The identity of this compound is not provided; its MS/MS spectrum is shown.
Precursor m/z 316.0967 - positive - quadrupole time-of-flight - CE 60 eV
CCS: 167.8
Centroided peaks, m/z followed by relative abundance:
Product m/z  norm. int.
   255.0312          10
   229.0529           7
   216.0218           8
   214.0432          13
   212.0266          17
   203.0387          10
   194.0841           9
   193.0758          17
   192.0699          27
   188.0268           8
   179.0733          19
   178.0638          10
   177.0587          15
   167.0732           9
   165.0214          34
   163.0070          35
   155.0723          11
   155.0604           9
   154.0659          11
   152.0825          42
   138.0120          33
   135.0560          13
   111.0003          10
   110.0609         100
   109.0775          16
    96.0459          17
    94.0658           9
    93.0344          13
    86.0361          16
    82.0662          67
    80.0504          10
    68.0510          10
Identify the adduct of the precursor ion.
[M+H]+
Give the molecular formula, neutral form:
C15H14ClN5O
Top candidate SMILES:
N#Cc1cc(Cl)ccc1N1CCC(c2cc(O)nc(N)n2)C1
